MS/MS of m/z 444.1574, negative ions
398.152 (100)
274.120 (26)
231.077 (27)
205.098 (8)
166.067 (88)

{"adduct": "[M+HCOO]-", "formula": "C21H22FN3O4", "fragments": "398.152 C21H21FN3O4-, 274.120 C14H16N3O3-, 231.077 C12H11N2O3-, 205.098 C11H13N2O2-, 166.067 C9H9FNO-", "smiles": "C(=O)(CNC(=O)N1CCOc2cc(F)ccc2C1)NC1CCOc2ccccc21", "instrument": "Bruker timsTOF Pro 2", "collision_energy": "20 eV", "ccs": "278.3"}
